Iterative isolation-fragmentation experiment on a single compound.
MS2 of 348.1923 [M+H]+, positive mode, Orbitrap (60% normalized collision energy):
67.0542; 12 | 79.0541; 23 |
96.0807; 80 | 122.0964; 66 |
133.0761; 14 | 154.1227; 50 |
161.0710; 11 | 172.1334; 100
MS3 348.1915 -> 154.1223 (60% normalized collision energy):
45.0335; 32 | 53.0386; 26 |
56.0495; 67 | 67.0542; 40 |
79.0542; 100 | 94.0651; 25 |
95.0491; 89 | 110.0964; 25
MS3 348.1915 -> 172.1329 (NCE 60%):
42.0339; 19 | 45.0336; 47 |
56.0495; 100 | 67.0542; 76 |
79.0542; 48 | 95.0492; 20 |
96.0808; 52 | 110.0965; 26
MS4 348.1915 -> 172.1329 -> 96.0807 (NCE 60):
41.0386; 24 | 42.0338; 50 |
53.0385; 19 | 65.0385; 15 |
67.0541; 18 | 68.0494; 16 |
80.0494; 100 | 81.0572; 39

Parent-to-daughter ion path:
C18H26N3O4+ -(C9H10N2O3)-> C9H16NO+
C18H26N3O4+ -(C9H8N2O2)-> C9H18NO2+ -(C3H8O2)-> C6H10N+
Question: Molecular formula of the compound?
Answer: C18H25N3O4
Question: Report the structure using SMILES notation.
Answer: COCC1(O)CCN(C(C)C(=O)N2CC(=O)Nc3ccccc32)CC1
